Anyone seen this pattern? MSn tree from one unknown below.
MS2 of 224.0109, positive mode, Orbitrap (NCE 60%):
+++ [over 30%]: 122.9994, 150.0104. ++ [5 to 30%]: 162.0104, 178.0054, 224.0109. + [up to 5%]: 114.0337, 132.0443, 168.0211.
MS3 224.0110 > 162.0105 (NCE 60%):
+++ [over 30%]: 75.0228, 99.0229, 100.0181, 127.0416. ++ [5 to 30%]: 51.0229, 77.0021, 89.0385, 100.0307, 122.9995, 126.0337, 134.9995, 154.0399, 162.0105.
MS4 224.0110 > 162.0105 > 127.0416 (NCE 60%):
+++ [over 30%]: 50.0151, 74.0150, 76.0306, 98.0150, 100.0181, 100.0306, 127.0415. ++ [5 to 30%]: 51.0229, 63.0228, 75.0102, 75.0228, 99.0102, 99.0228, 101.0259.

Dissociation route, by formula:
C10H7ClNO3+ -(CH2O3)-> C9H5ClN+ -(Cl)-> C9H5N+
Adduct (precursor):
[M+H]+
Neutral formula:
C10H6ClNO3
Annotation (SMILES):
O=C(O)c1c[nH]c2ccc(Cl)cc2c1=O
